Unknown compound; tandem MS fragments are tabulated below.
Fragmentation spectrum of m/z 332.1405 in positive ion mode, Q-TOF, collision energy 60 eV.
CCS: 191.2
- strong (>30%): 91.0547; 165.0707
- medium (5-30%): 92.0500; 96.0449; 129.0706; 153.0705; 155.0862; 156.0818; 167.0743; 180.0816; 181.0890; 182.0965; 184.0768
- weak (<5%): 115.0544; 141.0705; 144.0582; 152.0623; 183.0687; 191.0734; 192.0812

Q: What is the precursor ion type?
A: [M+H]+
Q: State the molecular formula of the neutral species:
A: C20H17N3O2
Q: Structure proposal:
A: c1ccc(NC(=O)Cc2ccccc2)cc1C(=O)Nc1ccccn1
